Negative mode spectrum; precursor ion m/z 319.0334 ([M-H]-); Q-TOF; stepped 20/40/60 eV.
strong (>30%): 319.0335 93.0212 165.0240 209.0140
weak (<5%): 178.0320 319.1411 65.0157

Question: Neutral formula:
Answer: C13H12N4O2S2
Question: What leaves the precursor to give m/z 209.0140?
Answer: C6H6S
Question: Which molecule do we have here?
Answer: 2-(thiophen-2-yl)ethyl 4-methyl-2-(4H-1,2,4-triazol-3-yl)-1,3-thiazole-5-carboxylate
Question: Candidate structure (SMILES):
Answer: Cc1nc(-c2nnc[nH]2)sc1C(=O)OCCc1cccs1
